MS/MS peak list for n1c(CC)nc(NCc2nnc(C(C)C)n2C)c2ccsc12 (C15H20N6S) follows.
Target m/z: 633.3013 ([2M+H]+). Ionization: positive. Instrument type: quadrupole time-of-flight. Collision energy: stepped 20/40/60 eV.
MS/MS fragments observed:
S [> 30 %]:
317.1556 [C15H21N6S+]
M [5–30 %]:
192.0583 [C9H10N3S+]
W [≤ 5 %]:
126.1008 [C6H12N3+]
